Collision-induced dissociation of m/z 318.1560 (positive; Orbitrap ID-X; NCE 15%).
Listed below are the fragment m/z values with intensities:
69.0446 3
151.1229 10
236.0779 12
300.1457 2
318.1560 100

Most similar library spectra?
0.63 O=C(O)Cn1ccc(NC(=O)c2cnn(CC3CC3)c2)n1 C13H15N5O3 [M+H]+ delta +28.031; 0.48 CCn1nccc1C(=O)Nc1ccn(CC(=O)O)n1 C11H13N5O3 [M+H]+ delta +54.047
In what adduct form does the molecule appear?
[M+H]+
Formula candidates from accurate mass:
C15H19N5O3 (-0.2 ppm), C14H27Cl2F2N (-0.4 ppm), C10H22F3N5OS (-3.1 ppm); 16 CHNOPSFCl formulas within 5 ppm
Which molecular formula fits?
C15H19N5O3
Assign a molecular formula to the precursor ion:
C15H20N5O3+
Exercise: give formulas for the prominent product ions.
236.0779 C9H10N5O3+, 151.1229 C9H15N2+
Which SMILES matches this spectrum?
O=C(O)Cn1ccc(NC(=O)c2cnn(C3CCCCC3)c2)n1
